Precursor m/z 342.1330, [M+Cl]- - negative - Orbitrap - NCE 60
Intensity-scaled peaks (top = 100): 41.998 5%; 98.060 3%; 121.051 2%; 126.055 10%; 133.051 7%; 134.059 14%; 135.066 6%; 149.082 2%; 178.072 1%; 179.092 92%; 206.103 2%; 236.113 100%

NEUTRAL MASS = 307.1644
PRECURSOR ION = C14H21ClN5O3-
FORMULA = C14H21N5O3
RDBE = 7
SMILES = CCCC(=O)NCC(=O)Nc1cnc(N2CCOCC2)nc1
